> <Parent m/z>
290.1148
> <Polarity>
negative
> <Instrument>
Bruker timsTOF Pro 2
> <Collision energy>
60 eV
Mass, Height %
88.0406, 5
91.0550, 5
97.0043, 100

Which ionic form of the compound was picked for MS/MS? [M-H]-. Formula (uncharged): C14H17N3O4. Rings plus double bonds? 8. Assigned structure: c1(=O)oc(COC)nn1CC(=O)NCc1ccccc1C.
